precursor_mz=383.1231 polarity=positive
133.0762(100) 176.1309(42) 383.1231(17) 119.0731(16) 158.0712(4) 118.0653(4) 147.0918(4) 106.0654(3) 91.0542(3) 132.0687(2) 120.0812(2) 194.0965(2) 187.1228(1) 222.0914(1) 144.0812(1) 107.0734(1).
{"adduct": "[M+H]+", "formula": "C18H20F2N2O3S", "diagnostic_ions": "91.0542 = benzyl/tropylium", "smiles": "c1ccc(OC(F)F)c(S(=O)(=O)Nc2cccc3c2CN(CCC)C3)c1", "instrument": "Orbitrap ID-X", "collision_energy": "stepped or merged NCE 20/45/60"}
